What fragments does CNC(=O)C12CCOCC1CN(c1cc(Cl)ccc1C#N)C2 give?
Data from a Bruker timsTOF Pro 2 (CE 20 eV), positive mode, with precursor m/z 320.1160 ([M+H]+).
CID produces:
[97.0653, 0.021] [C6H9O+]
[125.0602, 0.061] [C7H9O2+]
[261.0798, 0.878] [C14H14ClN2O+]
[289.0749, 0.059] [C15H14ClN2O2+]
[302.1064, 0.082] [C16H17ClN3O+]
[320.1166, 1.000] [C16H19ClN3O2+]
